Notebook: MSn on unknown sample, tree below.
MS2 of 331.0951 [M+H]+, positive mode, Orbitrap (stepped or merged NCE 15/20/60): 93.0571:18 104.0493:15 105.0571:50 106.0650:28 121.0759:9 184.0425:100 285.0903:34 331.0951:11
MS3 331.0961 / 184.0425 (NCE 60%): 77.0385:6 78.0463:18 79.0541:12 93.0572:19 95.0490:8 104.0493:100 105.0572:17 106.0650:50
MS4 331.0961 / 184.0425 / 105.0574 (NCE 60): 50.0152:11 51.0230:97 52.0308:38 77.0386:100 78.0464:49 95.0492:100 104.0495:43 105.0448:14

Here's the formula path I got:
C13H19N2O6S+, minus C5H9NO4 gives C8H10NO2S+, minus CH3O2S gives C7H7N+
Formula	C13H18N2O6S
Smiles	COC(C)(C(=O)O)C(=O)NCc1ccccc1NS(C)(=O)=O
